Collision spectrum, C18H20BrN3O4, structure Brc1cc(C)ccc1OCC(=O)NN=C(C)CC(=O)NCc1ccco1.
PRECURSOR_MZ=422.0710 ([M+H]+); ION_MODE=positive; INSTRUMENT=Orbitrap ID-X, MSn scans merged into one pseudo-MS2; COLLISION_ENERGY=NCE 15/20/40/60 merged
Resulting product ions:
42.034 2
53.038 14
54.034 3
56.049 4
81.033 100
82.029 5
83.060 8
84.044 3
91.054 3
92.062 7
98.060 12
99.055 66
111.055 20
120.057 4
139.050 6
168.965 3
198.975 6
297.023 5
299.039 4
325.018 25
